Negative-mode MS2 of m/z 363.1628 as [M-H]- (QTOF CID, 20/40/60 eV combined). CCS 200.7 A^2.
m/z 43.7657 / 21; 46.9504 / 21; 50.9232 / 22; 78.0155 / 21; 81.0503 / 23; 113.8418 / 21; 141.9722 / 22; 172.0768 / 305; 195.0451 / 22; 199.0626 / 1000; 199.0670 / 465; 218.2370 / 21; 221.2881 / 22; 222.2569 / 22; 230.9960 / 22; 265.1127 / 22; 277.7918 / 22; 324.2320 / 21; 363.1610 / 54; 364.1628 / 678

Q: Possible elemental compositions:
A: C21H21FN4O (+0.4 ppm), C14H27F3O7 (-2.2 ppm), C10H23F3N6O5 (+5.1 ppm), C16H24N6O2S (+5.3 ppm), C13H28ClF3N4S (+7.0 ppm); 66 CHNOPSFCl formulas within 10 ppm
Q: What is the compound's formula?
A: C21H21FN4O
Q: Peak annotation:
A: 199.0626 C10H7N4O-, 172.0768 C11H10NO-
Q: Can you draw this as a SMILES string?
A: Cc1nc(-c2cccc(NC(=O)C3(c4cccc(F)c4)CCCC3)c2)n[nH]1
Q: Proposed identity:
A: 1-(3-fluorophenyl)-N-[3-(5-methyl-1H-1,2,4-triazol-3-yl)phenyl]cyclopentane-1-carboxamide
